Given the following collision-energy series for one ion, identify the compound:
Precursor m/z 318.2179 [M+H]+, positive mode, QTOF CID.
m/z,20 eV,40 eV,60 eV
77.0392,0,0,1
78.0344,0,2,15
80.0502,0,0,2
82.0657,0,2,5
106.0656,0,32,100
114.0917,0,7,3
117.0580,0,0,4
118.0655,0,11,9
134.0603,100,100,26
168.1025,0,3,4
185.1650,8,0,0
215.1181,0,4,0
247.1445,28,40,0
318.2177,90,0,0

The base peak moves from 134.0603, C8H8NO+, at the lowest energy to 106.0656, C7H8N+, at the highest.
Q: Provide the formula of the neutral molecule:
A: C18H27N3O2
Q: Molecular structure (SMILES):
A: COC1CC(CN2CCCC2)N(C(=O)CCc2ccccn2)C1
